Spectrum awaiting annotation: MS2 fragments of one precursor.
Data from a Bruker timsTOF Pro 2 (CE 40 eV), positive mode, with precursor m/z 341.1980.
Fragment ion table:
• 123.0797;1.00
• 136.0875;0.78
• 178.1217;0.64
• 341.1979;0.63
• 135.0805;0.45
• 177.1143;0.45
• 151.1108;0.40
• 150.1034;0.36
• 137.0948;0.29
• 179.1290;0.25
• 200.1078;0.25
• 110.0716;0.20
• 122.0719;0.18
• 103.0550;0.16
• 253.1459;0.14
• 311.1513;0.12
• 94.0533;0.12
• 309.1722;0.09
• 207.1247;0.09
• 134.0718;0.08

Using [M+H]+, the arithmetic 341.1980 - 1.0073 gives 340.1907 Da for M.
Candidates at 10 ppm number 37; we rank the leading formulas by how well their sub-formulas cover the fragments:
C19H24N4O2 +2.3 ppm, 100%
C12H21FN10O +6.9 ppm, 100%
C14H25ClN8 +4.9 ppm, 98%
C12H24N10S +0.3 ppm, 96%
Equal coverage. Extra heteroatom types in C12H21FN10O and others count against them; C19H24N4O2 stands (+2.3 ppm, RDBE 10).
Assign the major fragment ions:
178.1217 C11H16NO+, loss of C8H9N3O
177.1143 C9H13N4+, loss of C10H12O2
150.1034 C8H12N3+, loss of C11H13NO2
137.0948 C9H13O+, loss of C10H12N4O
136.0875 C7H10N3+, loss of C12H15NO2
135.0805 C9H11O+, loss of C10H14N4O
123.0797 C8H11O+, loss of C11H14N4O
Here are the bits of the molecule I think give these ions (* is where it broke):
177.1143 *N1CCN(c2ccnc(C)n2)CC1
137.0948 *C(C)(OC)c1ccccc1
135.0805 *C(C)(OC)c1ccccc1
Spectrum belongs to 2-methoxy-1-[4-(2-methylpyrimidin-4-yl)piperazin-1-yl]-2-phenylpropan-1-one (C19H24N4O2); structure given as COC(C)(C(=O)N1CCN(c2ccnc(C)n2)CC1)c1ccccc1.
